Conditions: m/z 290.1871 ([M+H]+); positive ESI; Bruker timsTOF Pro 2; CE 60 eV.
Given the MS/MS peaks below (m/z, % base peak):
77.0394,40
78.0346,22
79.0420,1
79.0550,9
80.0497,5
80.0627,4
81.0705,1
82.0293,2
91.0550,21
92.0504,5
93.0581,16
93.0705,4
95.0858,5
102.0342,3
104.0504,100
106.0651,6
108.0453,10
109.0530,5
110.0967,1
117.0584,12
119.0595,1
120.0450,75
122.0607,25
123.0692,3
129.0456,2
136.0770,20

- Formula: C16H23N3O2
- Deduced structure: COc1ncccc1CCNC(=O)N1CC(CC2CC2)C1
